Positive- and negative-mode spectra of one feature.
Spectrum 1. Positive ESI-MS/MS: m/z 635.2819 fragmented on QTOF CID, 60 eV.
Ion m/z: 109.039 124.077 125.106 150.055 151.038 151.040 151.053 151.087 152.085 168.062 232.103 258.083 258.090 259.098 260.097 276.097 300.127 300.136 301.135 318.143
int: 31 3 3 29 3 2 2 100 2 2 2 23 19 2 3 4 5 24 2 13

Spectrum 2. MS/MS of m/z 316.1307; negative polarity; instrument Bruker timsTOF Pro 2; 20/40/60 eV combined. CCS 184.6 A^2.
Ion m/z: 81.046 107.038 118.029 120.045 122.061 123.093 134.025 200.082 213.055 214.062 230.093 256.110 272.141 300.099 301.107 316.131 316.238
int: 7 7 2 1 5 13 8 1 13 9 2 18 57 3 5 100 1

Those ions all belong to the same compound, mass 317.1373 from 635.2819 as [2M+H]+; 317.1380 from 316.1307 as [M-H]-.
FORMULA: C16H19N3O4
FRAGMENTS: from the [2M+H]+ precursor, 318.143 C16H20N3O4+, 300.136 C16H18N3O3+, 151.087 C8H11N2O+, 150.055 C8H8NO2+, 109.039 C5H5N2O+
SMILES: COc1cc(NC(=O)c2cn(C(C)C)nc2C)ccc1C(=O)O
